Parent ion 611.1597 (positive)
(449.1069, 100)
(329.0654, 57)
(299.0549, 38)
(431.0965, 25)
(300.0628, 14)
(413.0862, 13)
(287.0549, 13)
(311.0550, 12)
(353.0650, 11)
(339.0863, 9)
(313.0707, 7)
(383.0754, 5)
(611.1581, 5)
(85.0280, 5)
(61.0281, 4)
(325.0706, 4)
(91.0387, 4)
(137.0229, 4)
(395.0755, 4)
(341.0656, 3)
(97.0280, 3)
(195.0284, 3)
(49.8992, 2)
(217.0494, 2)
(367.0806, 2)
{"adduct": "[M+H]+", "candidate_formulas": "C19H26Cl2F6N10O2 (+0.5 ppm), C27H30O16 (-1.6 ppm), C38H21F3N2O3 (+3.3 ppm), C20H35Cl2F6N4O2PS (+4.0 ppm), C26H34ClF3N2O5S2 (-4.2 ppm); 508 CHNOPSFCl formulas within 5 ppm", "formula": "C27H30O16", "fragments": "449.1069 C21H21O11+, 431.0965 C21H19O10+, 413.0862 C21H17O9+, 329.0654 C17H13O7+, 311.0550 C17H11O6+, 300.0628 C16H12O6+, 299.0549 C16H11O6+, 287.0549 C15H11O6+", "class": "Phenylpropanoids and polyketides / Flavonoids", "np_class": "Shikimates and Phenylpropanoids; Flavonoids", "name": "2''-O-beta-L-galactopyranosylorientin", "smiles": "O=c1cc(-c2ccc(O)c(O)c2)oc2c(C3OC(CO)C(O)C(O)C3OC3OC(CO)C(O)C(O)C3O)c(O)cc(O)c12", "main_family": "Ranunculaceae", "instrument": "Orbitrap ID-X", "collision_energy": "NCE 20/30/60 merged"}
